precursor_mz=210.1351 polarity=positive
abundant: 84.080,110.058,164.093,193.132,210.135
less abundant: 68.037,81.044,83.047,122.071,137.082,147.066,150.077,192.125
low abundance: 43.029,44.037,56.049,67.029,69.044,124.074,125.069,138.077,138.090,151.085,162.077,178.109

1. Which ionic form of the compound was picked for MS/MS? [M+H]+
2. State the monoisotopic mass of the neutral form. 209.1277
3. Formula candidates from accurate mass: C9H15N5O (+0.8 ppm), C6H16FN5O2 (-4.7 ppm)
4. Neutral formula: C9H15N5O
5. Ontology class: Amines
6. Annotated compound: minoxidil
7. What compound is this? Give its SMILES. N=c1nc(N2CCCCC2)cc(N)n1O
8. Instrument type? Orbitrap ID-X
9. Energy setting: NCE 20/30/45/60 merged
